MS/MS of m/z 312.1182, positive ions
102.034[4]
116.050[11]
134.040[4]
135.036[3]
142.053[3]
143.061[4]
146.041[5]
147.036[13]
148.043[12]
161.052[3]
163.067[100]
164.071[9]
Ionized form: [M+H]+
Best-fit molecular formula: C14H18FN3O2S
Identify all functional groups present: aniline nitrogen; nitrile; sulfonamide; benzene ring; piperazine; aryl fluoride
Propose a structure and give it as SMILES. CCCS(=O)(=O)N1CCN(c2ccc(C#N)cc2F)CC1
MS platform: Bruker timsTOF Pro 2
Which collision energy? 60 eV
CCS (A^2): 170.4
